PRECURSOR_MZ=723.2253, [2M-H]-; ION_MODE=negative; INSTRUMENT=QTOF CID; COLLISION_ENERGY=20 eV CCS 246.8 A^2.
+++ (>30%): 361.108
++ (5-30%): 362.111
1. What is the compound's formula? C15H18N6O3S
2. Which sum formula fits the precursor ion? C30H35N12O6S2-
